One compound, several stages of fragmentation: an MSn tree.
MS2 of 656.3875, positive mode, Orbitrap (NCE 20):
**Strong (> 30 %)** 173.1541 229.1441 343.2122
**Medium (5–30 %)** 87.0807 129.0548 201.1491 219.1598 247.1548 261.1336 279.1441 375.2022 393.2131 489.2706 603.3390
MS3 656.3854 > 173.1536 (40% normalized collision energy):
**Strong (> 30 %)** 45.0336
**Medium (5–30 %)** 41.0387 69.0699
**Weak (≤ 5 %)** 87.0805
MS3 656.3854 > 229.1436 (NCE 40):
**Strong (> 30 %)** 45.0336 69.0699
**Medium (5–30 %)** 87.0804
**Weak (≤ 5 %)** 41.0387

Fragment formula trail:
C30H58NO14+ -(C20H37NO12)-> C10H21O2+
C30H58NO14+ -(C18H37NO10)-> C12H21O4+
{"adduct": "[M+NH4]+", "formula": "C30H54O14", "class": "Peptidomimetics / Depsipeptides", "smiles": "CCC(C)C(O)C(=O)OC(C(=O)OC(C(=O)OC(C(=O)OCC(O)C(O)C(O)C(O)CO)C(C)CC)C(C)CC)C(C)CC"}
